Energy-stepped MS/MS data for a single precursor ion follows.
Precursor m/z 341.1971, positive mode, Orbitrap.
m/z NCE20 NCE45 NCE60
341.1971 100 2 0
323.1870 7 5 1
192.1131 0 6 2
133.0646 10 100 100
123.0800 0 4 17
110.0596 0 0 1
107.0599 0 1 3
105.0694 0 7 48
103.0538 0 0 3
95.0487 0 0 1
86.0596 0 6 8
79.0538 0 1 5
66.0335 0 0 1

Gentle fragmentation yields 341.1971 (C19H25N4O2+) as the main ion, while stronger fragmentation makes 133.0646 (C9H9O+) the main ion.
Adduct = [M+H]+
Formula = C19H24N4O2
Smiles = Cc1ccc(C)c(C(=O)NCc2nc(C)cc(N3CCOCC3)n2)c1
